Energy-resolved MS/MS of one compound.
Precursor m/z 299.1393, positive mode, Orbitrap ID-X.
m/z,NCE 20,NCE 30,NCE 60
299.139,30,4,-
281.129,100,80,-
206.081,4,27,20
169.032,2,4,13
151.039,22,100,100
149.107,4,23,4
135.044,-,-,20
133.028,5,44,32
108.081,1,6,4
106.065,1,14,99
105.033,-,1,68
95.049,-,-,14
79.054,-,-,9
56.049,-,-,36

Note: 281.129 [C17H17N2O2+] is the top peak at low CE, replaced by 151.039 [C8H7O3+] once the energy is high.
ADDUCT	[M+H]+
FRAGMENTS	281.129 C17H17N2O2+, 206.081 C11H12NO3+, 151.039 C8H7O3+, 149.107 C9H13N2+, 135.044 C8H7O2+, 133.028 C8H5O2+, 106.065 C7H8N+, 105.033 C7H5O+
FORMULA	C17H18N2O3
NAME	4-[2-(pyridin-3-yl)ethyl]-2,3,4,5-tetrahydro-1,4-benzoxazepine-9-carboxylic acid
SMILES	O=C(O)c1cccc2c1OCCN(CCc1cccnc1)C2
